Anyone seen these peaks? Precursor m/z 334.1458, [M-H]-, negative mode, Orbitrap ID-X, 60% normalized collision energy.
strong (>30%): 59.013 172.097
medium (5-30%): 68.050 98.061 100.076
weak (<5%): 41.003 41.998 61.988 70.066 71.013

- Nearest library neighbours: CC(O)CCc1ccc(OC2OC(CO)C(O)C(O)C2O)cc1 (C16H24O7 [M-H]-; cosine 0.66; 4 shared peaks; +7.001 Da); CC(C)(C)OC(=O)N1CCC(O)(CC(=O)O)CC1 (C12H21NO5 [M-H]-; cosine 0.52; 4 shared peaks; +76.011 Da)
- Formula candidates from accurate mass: C8H20F3N7O4 (+0.6 ppm), C18H22FNO4 (-0.6 ppm), C10H24ClF2N5O3 (-1.5 ppm), C13H23ClFN5O2 (+1.9 ppm), C12H23FN5O3P (+2.5 ppm); 24 CHNOPSFCl formulas within 5 ppm
- Formula: C18H22FNO4
- Molecular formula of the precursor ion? C18H21FNO4-
- How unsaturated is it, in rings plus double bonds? 8
- Functional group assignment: carboxylic acid; amide; benzene ring; aryl fluoride
- Structure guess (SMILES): O=C(O)CCN(CC1CCCO1)C(=O)C1CCc2cc(F)ccc21
- What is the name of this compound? 3-[1-(5-fluoro-2,3-dihydro-1H-inden-1-yl)-N-[(oxolan-2-yl)methyl]formamido]propanoic acid
